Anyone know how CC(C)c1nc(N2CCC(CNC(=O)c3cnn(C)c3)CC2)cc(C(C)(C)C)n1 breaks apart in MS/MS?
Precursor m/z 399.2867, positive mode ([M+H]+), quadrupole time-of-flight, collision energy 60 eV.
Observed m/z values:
(109.0402 100)
(163.1217 3)
(191.1435 3)
(192.1507 5)
(204.1501 3)
(206.1655 5)
(207.1720 3)
(218.1655 3)
(220.1807 2)
(232.1806 2)
(244.1809 2)
(246.1970 3)
(258.1968 4)
(260.2118 3)
(274.2282 3)
(369.2394 9)
(383.2560 36)
(399.2868 4)
